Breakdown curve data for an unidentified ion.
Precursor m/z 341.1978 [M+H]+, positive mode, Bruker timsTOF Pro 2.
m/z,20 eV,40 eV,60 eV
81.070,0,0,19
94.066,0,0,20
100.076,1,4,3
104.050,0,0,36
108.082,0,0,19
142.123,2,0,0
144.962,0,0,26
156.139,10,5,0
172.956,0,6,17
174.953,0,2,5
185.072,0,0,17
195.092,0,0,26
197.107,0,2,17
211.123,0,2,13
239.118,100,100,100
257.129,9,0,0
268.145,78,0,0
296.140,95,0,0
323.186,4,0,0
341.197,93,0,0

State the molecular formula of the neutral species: C19H24N4O2
Structure, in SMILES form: CCNC(=O)CNC(=O)c1nc(-c2ccccc2)n2c1CCCCC2
Exam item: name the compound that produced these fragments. N-ethyl-2-({3-phenyl-5H,6H,7H,8H,9H-imidazo[1,5-a]azepin-1-yl}formamido)acetamide
